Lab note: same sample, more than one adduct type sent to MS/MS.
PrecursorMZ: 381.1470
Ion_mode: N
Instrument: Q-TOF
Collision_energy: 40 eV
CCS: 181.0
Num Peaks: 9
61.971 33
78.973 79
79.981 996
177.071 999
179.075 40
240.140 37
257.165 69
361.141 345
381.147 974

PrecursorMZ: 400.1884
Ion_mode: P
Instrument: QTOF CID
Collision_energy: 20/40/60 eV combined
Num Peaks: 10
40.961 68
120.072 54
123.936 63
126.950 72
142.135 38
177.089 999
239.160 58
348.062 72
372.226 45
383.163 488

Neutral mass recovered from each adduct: 382.1543 from 381.1470 as [M-H]-; 382.1546 from 400.1884 as [M+NH4]+.
formula	C16H25F3N2O3S
fragments	from the [M+NH4]+ precursor, 383.163 C16H26F3N2O3S+; 177.089 C9H12F3+; 120.072 C4H12N2S+
smiles	NS(=O)(=O)CC1CCCN(C(=O)C2C3CCC(CC3)C2C(F)(F)F)C1
name	rac-{1-[(2R,3R)-3-(trifluoromethyl)bicyclo[2.2.2]octane-2-carbonyl]piperidin-3-yl}methanesulfonamide
